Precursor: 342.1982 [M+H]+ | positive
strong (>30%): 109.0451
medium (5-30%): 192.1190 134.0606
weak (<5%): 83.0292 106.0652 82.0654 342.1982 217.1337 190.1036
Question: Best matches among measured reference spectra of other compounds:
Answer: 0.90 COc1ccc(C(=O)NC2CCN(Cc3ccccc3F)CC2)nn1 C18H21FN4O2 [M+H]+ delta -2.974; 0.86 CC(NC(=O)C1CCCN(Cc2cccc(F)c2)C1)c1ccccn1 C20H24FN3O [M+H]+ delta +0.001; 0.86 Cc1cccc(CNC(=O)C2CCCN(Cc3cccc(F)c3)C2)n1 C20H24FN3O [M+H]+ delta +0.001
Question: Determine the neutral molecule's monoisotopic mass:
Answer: 341.1903
Question: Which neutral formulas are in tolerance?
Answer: C22H28ClN (-0.3 ppm), C14H32ClN3O2S (+1.6 ppm), C20H24FN3O (+1.7 ppm), C13H21F2N9 (+6.2 ppm), C10H28ClN9S (+9.5 ppm); 30 CHNOPSFCl formulas within 10 ppm
Question: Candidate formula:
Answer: C20H24FN3O
Question: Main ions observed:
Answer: 192.1190 C12H15FN+, 134.0606 C8H8NO+, 109.0451 C7H6F+, 106.0652 C7H8N+
Question: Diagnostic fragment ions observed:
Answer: 109.0451 = fluorobenzyl
Question: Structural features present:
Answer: amide, tertiary amine, benzene ring, pyridine, piperidine, aryl fluoride
Question: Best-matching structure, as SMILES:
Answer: CCc1cnccc1C(=O)NC1CCN(Cc2ccccc2F)CC1
Question: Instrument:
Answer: Bruker timsTOF Pro 2
Question: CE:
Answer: 40 eV
Question: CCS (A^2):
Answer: 181.1
